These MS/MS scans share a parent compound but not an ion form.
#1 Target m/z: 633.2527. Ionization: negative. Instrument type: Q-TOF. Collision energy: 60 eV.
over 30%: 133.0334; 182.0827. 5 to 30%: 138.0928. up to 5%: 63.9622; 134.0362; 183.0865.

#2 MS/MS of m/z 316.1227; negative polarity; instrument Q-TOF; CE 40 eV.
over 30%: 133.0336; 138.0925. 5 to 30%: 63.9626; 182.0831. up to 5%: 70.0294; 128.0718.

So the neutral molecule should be 317.1300 from 633.2527 as [2M-H]-, 317.1300 from 316.1227 as [M-H]-.
{"formula": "C14H23NO5S", "fragments": "from the [2M-H]- precursor, 182.0827 C9H12NO3-; 138.0928 C8H12NO-; 133.0334 C5H9O2S-; 63.9622 O2S-", "smiles": "O=C(O)C1CCCN(C(=O)CCS(=O)(=O)C2CCCC2)C1", "name": "1-[3-(cyclopentanesulfonyl)propanoyl]piperidine-3-carboxylic acid"}
